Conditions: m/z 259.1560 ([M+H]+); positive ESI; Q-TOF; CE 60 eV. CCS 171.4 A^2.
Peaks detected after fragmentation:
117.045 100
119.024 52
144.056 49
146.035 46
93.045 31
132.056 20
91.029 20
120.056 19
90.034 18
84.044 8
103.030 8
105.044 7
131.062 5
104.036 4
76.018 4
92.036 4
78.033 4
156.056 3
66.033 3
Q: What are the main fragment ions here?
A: 144.056 C8H6N3+, 117.045 C7H5N2+, 93.045 C5H5N2+
Q: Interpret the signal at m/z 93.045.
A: C5H5N2+
Q: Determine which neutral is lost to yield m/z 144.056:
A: C6H13NO
Q: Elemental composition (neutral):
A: C14H18N4O
Q: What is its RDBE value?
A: 8
Q: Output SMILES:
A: CC(C)(C)N1CC(Nc2ccc(C#N)nc2)CC1=O
